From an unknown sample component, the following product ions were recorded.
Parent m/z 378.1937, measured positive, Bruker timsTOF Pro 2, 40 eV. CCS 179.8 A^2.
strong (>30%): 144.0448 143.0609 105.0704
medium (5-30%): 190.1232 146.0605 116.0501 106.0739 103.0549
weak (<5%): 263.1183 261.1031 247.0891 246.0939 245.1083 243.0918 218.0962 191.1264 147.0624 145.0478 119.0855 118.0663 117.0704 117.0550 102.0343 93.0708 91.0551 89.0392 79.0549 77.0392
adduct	[M+H]+
neutral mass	377.1852
fragments	144.0448 C9H6NO+; 143.0609 C9H7N2+; 105.0704 C8H9+
formula	C21H23N5O2
groups	amide, tertiary amine, benzene ring, morpholine
smiles	O=C(NCc1ccccc1CN1CCOCC1)c1ccccc1-n1ccnn1
name	N-({2-[(morpholin-4-yl)methyl]phenyl}methyl)-2-(1H-1,2,3-triazol-1-yl)benzamide
